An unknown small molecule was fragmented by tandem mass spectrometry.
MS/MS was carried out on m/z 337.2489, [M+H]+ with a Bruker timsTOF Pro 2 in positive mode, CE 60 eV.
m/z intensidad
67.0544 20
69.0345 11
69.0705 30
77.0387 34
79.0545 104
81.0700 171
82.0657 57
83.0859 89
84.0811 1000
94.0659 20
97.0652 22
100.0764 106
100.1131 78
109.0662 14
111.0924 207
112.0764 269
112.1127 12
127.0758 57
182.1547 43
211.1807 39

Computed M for [M+H]+: 337.2489 - 1.0073 = 336.2416
Of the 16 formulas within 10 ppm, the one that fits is C19H32N2O3 (+1.0 ppm, RDBE 5).
Fragment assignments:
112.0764 C6H10NO+, loss of C13H23NO2
111.0924 C6H11N2+, loss of C13H22O3
100.1131 C6H14N+, loss of C13H19NO3
100.0764 C5H10NO+, loss of C14H23NO2
84.0811 C5H10N+, loss of C14H23NO3; tetrahydropyridinium (piperidine type)
83.0859 C6H11+, loss of C13H22N2O3
82.0657 C5H8N+, loss of C14H25NO3
81.0700 C6H9+, loss of C13H24N2O3
79.0545 C6H7+, loss of C13H26N2O3
Structural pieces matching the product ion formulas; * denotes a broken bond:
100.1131 *NC1CCCCC1
84.0811 *C1CCCN(*)C1
83.0859 *C1CCCCC1
82.0657 *C1CCCN(*)C1
The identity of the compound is CC1CC(C(=O)N2CCCC(C(=O)NC3CCCCC3)C2)CCO1, formula C19H32N2O3.
